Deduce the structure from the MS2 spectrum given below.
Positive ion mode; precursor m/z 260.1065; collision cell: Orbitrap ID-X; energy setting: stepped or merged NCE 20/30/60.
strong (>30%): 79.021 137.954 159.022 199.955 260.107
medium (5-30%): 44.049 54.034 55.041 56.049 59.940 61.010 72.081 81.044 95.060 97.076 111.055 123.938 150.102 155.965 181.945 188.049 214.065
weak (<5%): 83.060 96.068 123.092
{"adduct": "[M+H]+", "formula": "C10H17N3O3S", "groups": "sulfonamide; pyrazole", "smiles": "CCOC1CN(S(=O)(=O)c2c(C)cnn2C)C1"}
